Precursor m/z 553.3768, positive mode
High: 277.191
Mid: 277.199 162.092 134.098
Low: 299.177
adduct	[2M+H]+
neutral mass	276.1838
formula	C16H24N2O2
name	N,2-dimethyl-N-[(oxolan-3-yl)methyl]-6-(propan-2-yl)pyridine-3-carboxamide
smiles	Cc1nc(C(C)C)ccc1C(=O)N(C)CC1CCOC1
instrument	Bruker timsTOF Pro 2
collision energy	20/40/60 eV combined
ccs	236.5
